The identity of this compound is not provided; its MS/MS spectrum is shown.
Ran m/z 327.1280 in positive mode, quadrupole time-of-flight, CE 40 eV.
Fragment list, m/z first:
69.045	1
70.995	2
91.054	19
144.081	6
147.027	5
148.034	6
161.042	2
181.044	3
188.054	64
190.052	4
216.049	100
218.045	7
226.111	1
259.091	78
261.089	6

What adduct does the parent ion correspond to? [M+H]+. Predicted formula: C17H18N4OS. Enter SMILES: Cc1nc(Cc2ccccc2)sc1C(=O)NCCn1ccnc1. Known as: 2-benzyl-N-[2-(1H-imidazol-1-yl)ethyl]-4-methyl-1,3-thiazole-5-carboxamide.
